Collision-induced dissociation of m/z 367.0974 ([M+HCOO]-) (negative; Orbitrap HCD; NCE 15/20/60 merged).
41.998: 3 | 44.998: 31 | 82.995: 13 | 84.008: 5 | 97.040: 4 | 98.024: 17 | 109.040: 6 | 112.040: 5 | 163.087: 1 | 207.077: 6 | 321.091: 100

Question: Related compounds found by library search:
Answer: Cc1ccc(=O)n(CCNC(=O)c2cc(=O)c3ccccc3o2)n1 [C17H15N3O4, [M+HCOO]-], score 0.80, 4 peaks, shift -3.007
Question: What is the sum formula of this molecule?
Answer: C15H18N2O4S
Question: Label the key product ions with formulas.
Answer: 207.077 C10H11N2O3-; 98.024 C4H4NO2-; 82.995 C4H3S-
Question: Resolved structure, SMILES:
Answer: O=C(CN1C(=O)CCC1=O)NC1(c2cccs2)CCOCC1
